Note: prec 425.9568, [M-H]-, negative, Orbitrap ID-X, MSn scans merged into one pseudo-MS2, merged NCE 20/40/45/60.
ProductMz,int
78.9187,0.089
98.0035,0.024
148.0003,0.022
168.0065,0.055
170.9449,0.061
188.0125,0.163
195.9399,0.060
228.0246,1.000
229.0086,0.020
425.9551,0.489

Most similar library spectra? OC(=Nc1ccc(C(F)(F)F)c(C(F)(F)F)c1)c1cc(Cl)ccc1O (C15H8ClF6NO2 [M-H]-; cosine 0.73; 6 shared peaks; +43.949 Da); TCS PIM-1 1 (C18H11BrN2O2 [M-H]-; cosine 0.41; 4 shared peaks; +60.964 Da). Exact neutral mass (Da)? 426.9643. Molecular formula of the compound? C15H8BrF6NO2. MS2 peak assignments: 228.0246 C8H4F6N-, 188.0125 C8H2F4N-, 78.9187 Br-. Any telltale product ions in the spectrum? 78.9187 = bromide. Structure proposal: O=C(Nc1cc(C(F)(F)F)ccc1C(F)(F)F)c1cc(Br)ccc1O.
